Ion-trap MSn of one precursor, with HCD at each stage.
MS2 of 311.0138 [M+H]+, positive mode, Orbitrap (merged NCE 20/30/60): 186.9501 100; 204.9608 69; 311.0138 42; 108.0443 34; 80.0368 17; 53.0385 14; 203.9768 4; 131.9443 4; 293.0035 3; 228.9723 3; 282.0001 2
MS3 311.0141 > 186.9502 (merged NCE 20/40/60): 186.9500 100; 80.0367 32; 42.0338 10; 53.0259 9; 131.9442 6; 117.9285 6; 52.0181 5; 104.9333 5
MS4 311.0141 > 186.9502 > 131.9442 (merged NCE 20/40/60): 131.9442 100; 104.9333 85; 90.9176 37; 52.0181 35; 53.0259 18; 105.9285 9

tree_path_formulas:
C11H12BrN4O2+ -(C6H8N2O)-> C5H4BrN2O+ -(C2HNO)-> C3H3BrN+
{"formula": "C11H11BrN4O2", "smiles": "Cc1ccc(C=NNC(=O)c2c(Br)cnn2C)o1"}
